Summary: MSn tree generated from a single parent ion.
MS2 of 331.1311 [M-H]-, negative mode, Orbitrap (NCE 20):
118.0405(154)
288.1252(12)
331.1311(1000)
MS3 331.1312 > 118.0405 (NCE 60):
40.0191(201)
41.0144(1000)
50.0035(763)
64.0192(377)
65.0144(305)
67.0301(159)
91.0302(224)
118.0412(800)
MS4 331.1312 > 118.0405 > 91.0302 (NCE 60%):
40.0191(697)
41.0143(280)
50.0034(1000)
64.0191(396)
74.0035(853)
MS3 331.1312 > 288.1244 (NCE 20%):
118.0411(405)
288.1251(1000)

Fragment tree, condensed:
C18H15N6O- -(C12H11N3O)-> C6H4N3- -(CHN)-> C5H3N2-
C18H15N6O- -(CHNO)-> C17H14N5-
Formula	C18H16N6O
Smiles	Cc1cc(C)n(-c2ccc(NC(=O)c3[nH]nc4ncccc34)cc2)n1
